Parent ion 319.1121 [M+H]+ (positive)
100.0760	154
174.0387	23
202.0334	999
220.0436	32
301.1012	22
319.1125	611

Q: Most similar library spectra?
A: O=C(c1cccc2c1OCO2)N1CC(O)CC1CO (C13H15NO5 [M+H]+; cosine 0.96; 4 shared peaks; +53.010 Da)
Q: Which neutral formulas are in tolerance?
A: C10H17F3N2O6 (+3.0 ppm), C16H18N2O3S (+3.2 ppm), C11H24FO5PS (-5.6 ppm), C18H16F2O3 (-6.1 ppm), C11H16F2N6OS (-8.2 ppm); 65 CHNOPSFCl formulas within 10 ppm
Q: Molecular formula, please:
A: C16H18N2O3S
Q: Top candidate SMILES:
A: Cc1nc(-c2cccc(C(=O)N3CC(O)CC3CO)c2)cs1
Q: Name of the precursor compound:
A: (3R,5S)-5-(hydroxymethyl)-1-[3-(2-methyl-1,3-thiazol-4-yl)benzoyl]pyrrolidin-3-ol
Q: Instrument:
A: Bruker timsTOF Pro 2
Q: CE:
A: 20 eV
Q: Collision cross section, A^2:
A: 177.0
